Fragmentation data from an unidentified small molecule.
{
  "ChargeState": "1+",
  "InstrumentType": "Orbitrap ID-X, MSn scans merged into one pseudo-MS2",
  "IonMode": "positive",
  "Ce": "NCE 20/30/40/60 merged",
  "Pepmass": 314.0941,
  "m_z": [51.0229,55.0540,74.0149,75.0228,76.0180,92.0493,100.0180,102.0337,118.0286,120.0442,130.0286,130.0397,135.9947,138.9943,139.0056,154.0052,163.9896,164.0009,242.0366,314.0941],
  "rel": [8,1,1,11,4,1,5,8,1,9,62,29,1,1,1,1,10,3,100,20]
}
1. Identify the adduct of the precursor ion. [M+H-H2O]+
2. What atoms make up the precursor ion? C18H17ClNO2+
3. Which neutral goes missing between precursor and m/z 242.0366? C4H8O
4. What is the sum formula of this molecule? C18H18ClNO3
5. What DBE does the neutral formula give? 10
6. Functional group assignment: amide, ketone, alcohol, benzene ring, aryl chloride
7. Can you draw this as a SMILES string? CCC(CO)NC(=O)c1ccccc1C(=O)c1ccc(Cl)cc1
